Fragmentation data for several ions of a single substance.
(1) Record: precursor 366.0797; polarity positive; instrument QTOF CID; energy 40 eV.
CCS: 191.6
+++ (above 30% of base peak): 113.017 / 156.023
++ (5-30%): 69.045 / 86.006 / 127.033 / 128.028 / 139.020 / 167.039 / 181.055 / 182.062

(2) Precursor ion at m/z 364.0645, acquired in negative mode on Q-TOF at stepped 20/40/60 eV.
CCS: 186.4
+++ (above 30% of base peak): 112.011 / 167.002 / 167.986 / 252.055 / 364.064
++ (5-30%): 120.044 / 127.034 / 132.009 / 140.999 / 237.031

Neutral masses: 365.0724 from 366.0797 as [M+H]+, 365.0718 from 364.0645 as [M-H]-.
1. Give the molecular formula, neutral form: C15H16ClN5O2S
2. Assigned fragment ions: from the [M-H]- precursor, 167.986 C7H3ClNO2-, 132.009 C7H2NO2-, 120.044 C7H6NO-
3. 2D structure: COc1ccc(Cl)cc1NC(=O)CN(C)c1nn2cc(C)nc2s1
